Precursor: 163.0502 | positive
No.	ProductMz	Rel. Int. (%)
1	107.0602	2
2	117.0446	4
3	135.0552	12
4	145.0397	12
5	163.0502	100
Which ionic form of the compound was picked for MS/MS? [M+H]+
Candidate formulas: C8H6N2O2 (0.0 ppm)
Formula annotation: C8H6N2O2
Identify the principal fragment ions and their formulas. 145.0397 C8H5N2O+; 135.0552 C7H7N2O+; 117.0446 C7H5N2+
Connectivity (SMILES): O=C(O)c1cc2cccn2cn1
Which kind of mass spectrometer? Orbitrap ID-X
Energy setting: 20% (normalized)
